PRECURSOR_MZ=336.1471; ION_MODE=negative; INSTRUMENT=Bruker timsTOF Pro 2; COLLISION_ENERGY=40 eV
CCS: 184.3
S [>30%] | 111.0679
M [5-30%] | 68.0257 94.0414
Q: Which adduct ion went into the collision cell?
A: [M-H]-
Q: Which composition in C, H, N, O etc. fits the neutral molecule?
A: C18H19N5O2
Q: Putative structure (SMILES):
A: CC(NC(=O)NCc1ccc(Oc2ccccc2)cc1)c1nc[nH]n1
Q: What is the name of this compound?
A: 1-[(4-phenoxyphenyl)methyl]-3-[1-(1H-1,2,4-triazol-3-yl)ethyl]urea
